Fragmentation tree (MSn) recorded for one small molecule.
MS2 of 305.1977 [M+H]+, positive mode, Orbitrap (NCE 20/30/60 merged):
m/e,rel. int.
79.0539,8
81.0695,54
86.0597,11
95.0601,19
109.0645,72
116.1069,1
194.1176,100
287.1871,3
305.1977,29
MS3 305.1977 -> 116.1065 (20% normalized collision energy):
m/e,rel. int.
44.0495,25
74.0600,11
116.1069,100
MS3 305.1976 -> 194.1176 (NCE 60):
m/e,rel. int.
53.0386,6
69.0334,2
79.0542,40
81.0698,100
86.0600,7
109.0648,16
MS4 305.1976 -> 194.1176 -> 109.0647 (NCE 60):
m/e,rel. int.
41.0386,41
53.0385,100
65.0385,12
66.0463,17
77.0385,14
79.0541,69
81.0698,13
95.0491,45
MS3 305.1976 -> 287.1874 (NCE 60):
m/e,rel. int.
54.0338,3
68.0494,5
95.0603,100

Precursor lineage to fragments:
C16H25N4O2+ -(C5H9N3)-> C11H16NO2+ -(C4H7NO)-> C7H9O+
C16H25N4O2+ -(H2O)-> C16H23N4O+
Formula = C16H24N4O2
Smiles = Cn1cnc(CNC(=O)C2CCCCC2N2CCCC2=O)c1
